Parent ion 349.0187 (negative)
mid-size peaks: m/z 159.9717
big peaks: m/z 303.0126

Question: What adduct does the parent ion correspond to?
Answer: [M+HCOO]-
Question: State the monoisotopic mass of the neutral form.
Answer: 304.0204
Question: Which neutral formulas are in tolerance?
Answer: C8H17O6PS2 (+0.3 ppm), C12H14Cl2N2OS (+0.4 ppm), C8H13ClO10 (+2.5 ppm); 40 CHNOPSFCl formulas within 5 ppm
Question: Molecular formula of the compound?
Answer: C12H14Cl2N2OS
Question: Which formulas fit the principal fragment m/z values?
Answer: 303.0126 C12H13Cl2N2OS-
Question: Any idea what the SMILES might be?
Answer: C(=S)(NCC1CCCO1)Nc1ccc(Cl)c(Cl)c1
Question: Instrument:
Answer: Orbitrap ID-X
Question: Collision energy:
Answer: merged NCE 15/20/60
